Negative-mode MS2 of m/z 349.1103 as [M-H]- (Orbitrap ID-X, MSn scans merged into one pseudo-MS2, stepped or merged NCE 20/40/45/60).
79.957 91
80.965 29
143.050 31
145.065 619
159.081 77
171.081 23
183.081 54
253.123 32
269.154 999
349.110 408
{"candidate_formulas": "C9H13F3N10O2 (+0.2 ppm), C16H24F2O2S2 (-2.9 ppm), C18H22O5S (-3.5 ppm), C16H21F3O3S (+3.5 ppm); 48 CHNOPSFCl formulas within 5 ppm", "formula": "C18H22O5S", "neutral_losses": "O3S (sulfur trioxide) to 269.154", "diagnostic_ions": "79.957 = SO3 radical anion", "np_class": "Terpenoids; Steroids", "smiles": "CC12CCC3c4ccc(OS(=O)(=O)O)cc4CCC3C1CCC2=O", "name": "Estrone sulfate", "main_family": "Hominidae"}
